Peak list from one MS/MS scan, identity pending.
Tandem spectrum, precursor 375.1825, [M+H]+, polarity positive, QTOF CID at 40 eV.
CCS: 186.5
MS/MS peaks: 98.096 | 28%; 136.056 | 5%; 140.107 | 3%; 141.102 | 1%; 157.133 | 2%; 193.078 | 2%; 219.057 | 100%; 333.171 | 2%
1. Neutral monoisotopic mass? 374.1754
2. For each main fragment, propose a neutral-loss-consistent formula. 219.057 C11H8FN2O2+; 98.096 C6H12N+
3. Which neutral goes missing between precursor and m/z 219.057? C8H16N2O
4. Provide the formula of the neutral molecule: C19H23FN4O3
5. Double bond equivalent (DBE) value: 10
6. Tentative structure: CC(=O)N1CCC(CNC(=O)c2nn(-c3ccc(F)cc3C)cc2O)CC1
7. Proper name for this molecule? N-[(1-acetylpiperidin-4-yl)methyl]-1-(4-fluoro-2-methylphenyl)-4-hydroxy-1H-pyrazole-3-carboxamide
